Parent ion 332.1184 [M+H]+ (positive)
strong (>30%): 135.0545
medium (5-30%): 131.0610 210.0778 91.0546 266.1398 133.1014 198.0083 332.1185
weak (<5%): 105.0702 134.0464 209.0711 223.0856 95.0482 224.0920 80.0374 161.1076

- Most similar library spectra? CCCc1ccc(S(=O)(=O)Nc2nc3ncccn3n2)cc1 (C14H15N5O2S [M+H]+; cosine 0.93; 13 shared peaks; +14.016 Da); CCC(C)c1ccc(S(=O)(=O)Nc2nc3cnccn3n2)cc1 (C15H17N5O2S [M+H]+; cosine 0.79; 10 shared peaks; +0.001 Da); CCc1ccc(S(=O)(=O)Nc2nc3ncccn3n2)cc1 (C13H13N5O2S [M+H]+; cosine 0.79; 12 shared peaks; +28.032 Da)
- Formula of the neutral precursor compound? C15H17N5O2S
- Main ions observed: 198.0083 C5H4N5O2S+; 134.0464 C5H4N5+; 133.1014 C10H13+; 91.0546 C7H7+
- Class-specific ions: 91.0546 = benzyl/tropylium
- Structure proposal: CC(C)Cc1ccc(S(=O)(=O)Nc2nc3ncccn3n2)cc1
- MS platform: Bruker timsTOF Pro 2
- CE: 40 eV
- CCS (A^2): 181.8
